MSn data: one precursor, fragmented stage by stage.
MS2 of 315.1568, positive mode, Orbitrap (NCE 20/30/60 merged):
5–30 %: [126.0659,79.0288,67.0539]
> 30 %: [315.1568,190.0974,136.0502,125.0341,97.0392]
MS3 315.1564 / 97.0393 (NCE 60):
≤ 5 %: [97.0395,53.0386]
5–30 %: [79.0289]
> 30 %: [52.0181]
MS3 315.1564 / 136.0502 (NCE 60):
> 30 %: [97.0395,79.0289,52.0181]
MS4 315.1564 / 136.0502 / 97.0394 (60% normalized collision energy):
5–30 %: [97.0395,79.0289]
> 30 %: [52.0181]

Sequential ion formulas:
C15H19N6O2+, minus C11H14N4O gives C4H5N2O+
C15H19N6O2+, minus C9H13N3O gives C6H6N3O+, minus C2HN gives C4H5N2O+
Q: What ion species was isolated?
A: [M+H]+
Q: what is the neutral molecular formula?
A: C15H18N6O2
Q: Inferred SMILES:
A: COc1nccnc1NC1CCN(C(=O)c2cnccn2)CC1
Q: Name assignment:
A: 3-METHOXY-N-[1-(PYRAZINE-2-CARBONYL)PIPERIDIN-4-YL]PYRAZIN-2-AMINE
